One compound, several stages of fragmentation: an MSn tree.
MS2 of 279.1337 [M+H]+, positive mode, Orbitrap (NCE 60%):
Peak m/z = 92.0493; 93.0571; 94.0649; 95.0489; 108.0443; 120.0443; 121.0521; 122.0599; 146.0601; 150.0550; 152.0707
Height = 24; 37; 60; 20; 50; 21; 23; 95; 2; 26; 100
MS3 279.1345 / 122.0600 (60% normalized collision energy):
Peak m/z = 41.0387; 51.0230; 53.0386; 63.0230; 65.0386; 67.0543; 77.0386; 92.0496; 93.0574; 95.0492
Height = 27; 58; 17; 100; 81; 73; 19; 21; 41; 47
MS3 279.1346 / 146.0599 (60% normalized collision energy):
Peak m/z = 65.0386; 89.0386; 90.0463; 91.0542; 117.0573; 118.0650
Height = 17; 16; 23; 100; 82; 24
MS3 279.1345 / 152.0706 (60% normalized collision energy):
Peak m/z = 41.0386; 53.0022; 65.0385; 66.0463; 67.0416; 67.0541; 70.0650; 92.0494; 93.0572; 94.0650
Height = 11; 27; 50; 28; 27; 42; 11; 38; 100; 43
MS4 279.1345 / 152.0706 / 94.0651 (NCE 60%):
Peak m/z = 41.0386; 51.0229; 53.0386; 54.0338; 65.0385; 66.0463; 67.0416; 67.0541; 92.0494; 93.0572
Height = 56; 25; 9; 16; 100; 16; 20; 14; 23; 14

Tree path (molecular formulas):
C14H19N2O4+, minus C7H11NO3 gives C7H8NO+
C14H19N2O4+, minus C5H11NO3 gives C9H8NO+
C14H19N2O4+, minus C6H9NO2 gives C8H10NO2+, minus C2H2O2 gives C6H8N+
Give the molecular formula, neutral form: C14H18N2O4. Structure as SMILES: C1C(C(=O)O)CCCN1C(=O)c1cncc(COC)c1.
